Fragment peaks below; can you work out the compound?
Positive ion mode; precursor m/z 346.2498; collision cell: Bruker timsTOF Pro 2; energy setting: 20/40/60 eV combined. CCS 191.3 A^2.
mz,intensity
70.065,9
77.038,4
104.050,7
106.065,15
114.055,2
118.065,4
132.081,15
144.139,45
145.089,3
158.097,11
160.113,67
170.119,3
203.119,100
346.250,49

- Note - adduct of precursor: [M+H]+
- Exact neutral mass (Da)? 345.2416
- Precursor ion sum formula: C20H32N3O2+
- What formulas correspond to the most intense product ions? 203.119 C12H15N2O+, 160.113 C11H14N+, 158.097 C11H12N+, 144.139 C8H18NO+, 132.081 C9H10N+, 106.065 C7H8N+, 104.050 C7H6N+, 70.065 C4H8N+
- Assign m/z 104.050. C7H6N+
- Loss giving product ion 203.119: C8H17NO
- Substructure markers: 77.038 = phenyl, 70.065 = pyrrolinium (proline/pyrrolidine immonium)
- Elemental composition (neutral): C20H31N3O2
- Total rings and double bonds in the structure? 7
- functional_groups: aniline nitrogen; urea; benzene ring; piperidine; pyrrolidine
- Translate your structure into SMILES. CC(C)COC1CCN(C(=O)NC2CCN(c3ccccc3)CC2)C1
